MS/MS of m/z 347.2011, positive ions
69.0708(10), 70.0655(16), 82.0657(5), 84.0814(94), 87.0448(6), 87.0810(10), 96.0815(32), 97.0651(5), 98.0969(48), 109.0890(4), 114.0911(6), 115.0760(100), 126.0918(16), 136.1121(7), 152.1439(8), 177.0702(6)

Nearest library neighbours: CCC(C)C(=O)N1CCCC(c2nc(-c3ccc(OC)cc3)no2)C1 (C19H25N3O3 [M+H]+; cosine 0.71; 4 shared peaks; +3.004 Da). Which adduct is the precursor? [M+H]+. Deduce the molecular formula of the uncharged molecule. C16H30N2O4S. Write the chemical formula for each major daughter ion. 126.0918 C7H12NO+; 115.0760 C6H11O2+; 98.0969 C6H12N+; 96.0815 C6H10N+; 87.0810 C5H11O+; 84.0814 C5H10N+; 70.0655 C4H8N+; 69.0708 C5H9+. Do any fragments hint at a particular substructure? 84.0814 = tetrahydropyridinium (piperidine type). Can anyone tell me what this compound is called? 4-[3-(cyclopentylsulfamoyl)piperidin-1-yl]-2,2-dimethylbutanoic acid. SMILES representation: CC(C)(CCN1CCCC(S(=O)(=O)NC2CCCC2)C1)C(=O)O. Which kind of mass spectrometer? Bruker timsTOF Pro 2. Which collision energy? 60 eV. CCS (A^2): 187.0.
